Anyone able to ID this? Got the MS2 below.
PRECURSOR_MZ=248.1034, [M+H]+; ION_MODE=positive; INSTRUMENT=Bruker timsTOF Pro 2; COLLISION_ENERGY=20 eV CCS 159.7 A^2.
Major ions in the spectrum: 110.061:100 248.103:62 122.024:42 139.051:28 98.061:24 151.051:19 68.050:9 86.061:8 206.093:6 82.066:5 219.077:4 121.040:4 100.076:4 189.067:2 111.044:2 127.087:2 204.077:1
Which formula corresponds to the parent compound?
C12H13N3O3
Write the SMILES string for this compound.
Cc1noc(C)c1CNC(=O)c1ccc(O)nc1
